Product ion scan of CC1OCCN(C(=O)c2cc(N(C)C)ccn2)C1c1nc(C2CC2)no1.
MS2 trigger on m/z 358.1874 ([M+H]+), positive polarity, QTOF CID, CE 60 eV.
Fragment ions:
+++ [> 30 %]:
121.0768
++ [5–30 %]:
79.0421, 80.0498, 92.0501, 93.0579, 94.0658, 106.0534, 139.0877
CCS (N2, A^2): 186.1
